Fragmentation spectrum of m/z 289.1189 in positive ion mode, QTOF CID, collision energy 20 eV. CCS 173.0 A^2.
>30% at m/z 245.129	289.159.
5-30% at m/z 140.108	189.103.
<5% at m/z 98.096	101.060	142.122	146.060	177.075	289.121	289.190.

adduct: [M+H-NH3]+
formula: C15H19N3O4
fragments: 245.129 C14H17N2O2+, 189.103 C11H13N2O+, 98.096 C6H12N+
neutral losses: CO2 (carbon dioxide) to 245.129
smiles: CC(C(=O)O)C(=O)N1CCN(c2ccc(C(N)=O)cc2)CC1
name: 3-[4-(4-carbamoylphenyl)piperazin-1-yl]-2-methyl-3-oxopropanoic acid
